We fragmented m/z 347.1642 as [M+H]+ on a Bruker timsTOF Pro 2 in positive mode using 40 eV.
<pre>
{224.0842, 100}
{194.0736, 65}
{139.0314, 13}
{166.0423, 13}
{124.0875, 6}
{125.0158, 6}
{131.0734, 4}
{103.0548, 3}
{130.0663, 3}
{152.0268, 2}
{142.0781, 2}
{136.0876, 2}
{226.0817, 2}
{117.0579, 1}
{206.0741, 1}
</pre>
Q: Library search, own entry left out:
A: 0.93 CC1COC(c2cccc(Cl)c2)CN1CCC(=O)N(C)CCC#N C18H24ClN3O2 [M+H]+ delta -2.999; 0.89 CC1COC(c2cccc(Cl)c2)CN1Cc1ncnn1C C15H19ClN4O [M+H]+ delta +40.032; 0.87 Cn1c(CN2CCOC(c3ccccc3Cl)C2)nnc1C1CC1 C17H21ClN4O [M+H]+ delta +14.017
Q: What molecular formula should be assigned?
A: C18H23ClN4O
Q: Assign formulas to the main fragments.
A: 224.0842 C12H15ClNO+; 194.0736 C11H13ClN+; 139.0314 C8H8Cl+
Q: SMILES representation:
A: CC1COC(c2cccc(Cl)c2)CN1Cc1nnc2n1CCCC2
Q: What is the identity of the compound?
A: 2-(3-chlorophenyl)-5-methyl-4-({5H,6H,7H,8H-[1,2,4]triazolo[4,3-a]pyridin-3-yl}methyl)morpholine
